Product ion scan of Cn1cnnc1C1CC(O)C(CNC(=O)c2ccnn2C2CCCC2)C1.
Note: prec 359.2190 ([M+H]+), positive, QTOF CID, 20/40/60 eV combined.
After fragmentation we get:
strong (>30%): 95.0246 [C4H3N2O+] 162.1034 [C9H12N3+] 179.1298 [C9H15N4+] 273.1466 [C13H17N6O+] 291.1572 [C13H19N6O2+] 359.2197 [C18H27N6O2+]
medium (5-30%): 84.0565 [C3H6N3+] 146.0719 [C8H8N3+] 147.0798 163.0997 [C8H11N4+] 180.1242 341.2086 [C18H25N6O+]
weak (<5%): 77.0394 [C6H5+] 79.0551 [C6H7+] 150.1034 [C8H12N3+] 197.1406 [C9H17N4O+] 255.1362 [C13H15N6+]
